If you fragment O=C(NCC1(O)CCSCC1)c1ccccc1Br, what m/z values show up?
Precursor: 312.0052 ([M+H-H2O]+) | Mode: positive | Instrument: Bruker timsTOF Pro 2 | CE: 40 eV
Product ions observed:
182.9449	999	C7H4BrO+
154.9516	288
113.0434	206	C6H9S+
CCS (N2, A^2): 164.3
